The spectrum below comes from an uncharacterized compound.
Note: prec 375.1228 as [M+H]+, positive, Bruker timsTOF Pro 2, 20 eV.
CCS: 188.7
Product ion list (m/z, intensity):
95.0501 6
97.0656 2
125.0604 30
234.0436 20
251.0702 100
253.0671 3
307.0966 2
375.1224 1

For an [M+H]+ ion, the uncharged species has mass 375.1228 - 1.0073 = 374.1155 Da.
10 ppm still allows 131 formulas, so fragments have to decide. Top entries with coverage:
C14H20FN4O5P 0.0 ppm, 100%
C13H16F2N6O5 +1.3 ppm, 100%
C16H18N6O3S -1.6 ppm, 100%
C15H22N2O7S +2.0 ppm, 100%
C18H19ClN4O3 +2.6 ppm, 100%
C13H16F2N6O5 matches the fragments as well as C18H19ClN4O3; still, the formula is C18H19ClN4O3 (+2.6 ppm, RDBE 11).
Main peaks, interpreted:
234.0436 C11H9ClN3O+, loss of C7H11NO2
125.0604 C7H9O2+, loss of C11H11ClN4O
95.0501 C6H7O+, loss of C12H13ClN4O2
Substructures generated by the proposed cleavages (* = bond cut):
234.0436 *C(=O)Nc1nn(-c2ccccc2Cl)cc1C
125.0604 *C(COC)c1ccco1
95.0501 *CC(*)c1ccco1
Candidate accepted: COCC(NC(=O)Nc1nn(-c2ccccc2Cl)cc1C)c1ccco1, C18H19ClN4O3.
Be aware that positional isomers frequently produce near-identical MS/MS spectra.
